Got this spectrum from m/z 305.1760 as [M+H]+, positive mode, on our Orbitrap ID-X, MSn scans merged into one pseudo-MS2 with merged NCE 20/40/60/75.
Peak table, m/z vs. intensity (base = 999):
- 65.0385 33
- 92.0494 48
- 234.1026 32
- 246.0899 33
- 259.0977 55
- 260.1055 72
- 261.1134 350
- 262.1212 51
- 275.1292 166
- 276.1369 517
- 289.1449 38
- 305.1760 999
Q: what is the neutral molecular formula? C19H20N4
Proposed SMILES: n1(C)c(-c2cc(C)c3nc(CCC)[nH]c3c2)nc2ccccc21
